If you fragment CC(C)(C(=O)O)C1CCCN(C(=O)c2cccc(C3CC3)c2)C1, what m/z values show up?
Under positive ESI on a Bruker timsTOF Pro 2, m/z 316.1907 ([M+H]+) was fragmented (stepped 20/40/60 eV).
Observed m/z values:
91.0546/0.20;115.0547/0.36;117.0703/0.15;145.0654/1.00;154.1233/0.02;270.1857/0.09;298.1803/0.03;316.1914/0.28
CCS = 177.6
